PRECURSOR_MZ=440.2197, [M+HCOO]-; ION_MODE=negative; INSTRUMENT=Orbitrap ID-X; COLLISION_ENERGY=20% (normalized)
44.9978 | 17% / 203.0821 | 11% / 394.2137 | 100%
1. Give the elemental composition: C23H29N3O3
2. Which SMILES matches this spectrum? CC(NC(=O)C(c1ccccc1)N1CCC(O)CC1)C(=O)NCc1ccccc1
